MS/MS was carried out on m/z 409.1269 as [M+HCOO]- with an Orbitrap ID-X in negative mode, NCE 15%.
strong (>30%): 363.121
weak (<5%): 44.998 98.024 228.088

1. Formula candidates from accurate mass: C18H16N6O3 (+0.8 ppm), C12H23F3N2O5S (+2.0 ppm), C23H18F2O2 (+3.3 ppm), C15H28ClF3S2 (+3.8 ppm), C10H20F4N6O2S (-4.8 ppm); 57 CHNOPSFCl formulas within 5 ppm
2. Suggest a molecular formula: C18H16N6O3
3. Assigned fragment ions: 363.121 C18H15N6O3-
4. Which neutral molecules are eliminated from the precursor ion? CH2O2 (formic acid from the adduct) to 363.121
5. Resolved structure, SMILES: C(Cc1nc(-c2ccco2)no1)C(=O)NCc1ccnc(-n2ccnc2)c1
